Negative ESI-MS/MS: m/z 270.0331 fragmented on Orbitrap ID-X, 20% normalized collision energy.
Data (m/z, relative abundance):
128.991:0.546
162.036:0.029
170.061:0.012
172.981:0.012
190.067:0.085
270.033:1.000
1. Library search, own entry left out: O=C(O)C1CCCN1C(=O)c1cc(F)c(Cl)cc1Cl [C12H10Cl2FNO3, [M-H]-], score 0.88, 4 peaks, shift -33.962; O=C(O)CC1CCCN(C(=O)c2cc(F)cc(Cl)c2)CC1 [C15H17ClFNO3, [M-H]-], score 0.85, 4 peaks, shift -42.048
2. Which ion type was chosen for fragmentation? [M-H]-
3. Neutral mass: 271.0411
4. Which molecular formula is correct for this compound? C12H11ClFNO3
5. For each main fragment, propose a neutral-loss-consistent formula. 190.067 C11H9FNO-, 128.991 C6H3ClF-
6. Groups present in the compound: carboxylic acid; amide; benzene ring; pyrrolidine; aryl fluoride; aryl chloride
7. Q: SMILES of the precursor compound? O=C(O)C1CCCN1C(=O)c1cccc(F)c1Cl
8. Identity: (2R)-1-(2-chloro-3-fluorobenzoyl)pyrrolidine-2-carboxylic acid
